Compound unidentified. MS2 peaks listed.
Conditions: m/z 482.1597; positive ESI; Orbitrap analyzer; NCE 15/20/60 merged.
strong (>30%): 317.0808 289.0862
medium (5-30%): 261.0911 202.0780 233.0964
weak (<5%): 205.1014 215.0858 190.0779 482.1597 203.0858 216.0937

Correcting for [M+H]+, the parent compound comes out at 482.1597 - 1.0073 = 481.1524 Da.
146 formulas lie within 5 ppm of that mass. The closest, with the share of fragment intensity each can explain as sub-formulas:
C27H25F2NO3S +0.2 ppm, 100%
C29H23NO6 -0.2 ppm, 100%
C14H27N9O6S2 -0.3 ppm, 98%
C20H25F2N7OS2 -1.2 ppm, 100%
C15H26ClFN9O4P +1.3 ppm, 100%
Equal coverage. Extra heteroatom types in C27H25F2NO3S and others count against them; C29H23NO6 stands (-0.2 ppm, RDBE 19).
Main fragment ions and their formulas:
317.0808 C20H13O4+, loss of C9H11NO2
289.0862 C19H13O3+, loss of C10H11NO3
261.0911 C18H13O2+, loss of C11H11NO4
233.0964 C17H13O+, loss of C12H11NO5
Chemical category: Organic acids and derivatives > Carboxylic acids and derivatives
Answer: EiM07-29223; C29H23NO6; c1cccc(-c2coc3cc4oc(=O)c(CC(=O)NC(Cc5ccccc5)C(=O)O)c(C)c4cc23)c1
